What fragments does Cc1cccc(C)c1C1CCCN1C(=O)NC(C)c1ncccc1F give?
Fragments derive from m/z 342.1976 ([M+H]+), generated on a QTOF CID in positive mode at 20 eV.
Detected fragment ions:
m/z (Th)	norm. int.	Annotation
342.1984	56.4	C20H25FN3O+
202.1236	17.1	C13H16NO+
185.0970	7.5	C13H13O+
176.1440	100.0
174.1287	2.3
167.0625	89.5	C8H8FN2O+
159.1178	23.2
141.0829	85.2	C7H10FN2+
133.0657	18.9
124.0568	27.6	C7H7FN+
119.0866	3.0
Ion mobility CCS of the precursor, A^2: 177.5
